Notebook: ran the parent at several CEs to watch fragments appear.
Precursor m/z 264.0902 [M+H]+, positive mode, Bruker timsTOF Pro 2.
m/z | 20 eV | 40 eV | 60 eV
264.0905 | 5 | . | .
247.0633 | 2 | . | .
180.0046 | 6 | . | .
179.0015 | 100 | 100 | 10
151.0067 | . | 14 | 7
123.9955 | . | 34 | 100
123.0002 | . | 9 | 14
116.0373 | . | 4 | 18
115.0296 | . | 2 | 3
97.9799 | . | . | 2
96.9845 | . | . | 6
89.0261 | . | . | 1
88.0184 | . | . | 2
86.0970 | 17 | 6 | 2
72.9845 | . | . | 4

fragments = 179.0015 C8H4ClN2O+; 151.0067 C7H4ClN2+; 116.0373 C7H4N2+; 86.0970 C5H12N+
formula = C13H14ClN3O
smiles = CCC1(NC(=O)c2n[nH]c3ccc(Cl)cc23)CC1
name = 5-chloro-N-(1-ethylcyclopropyl)-1H-indazole-3-carboxamide
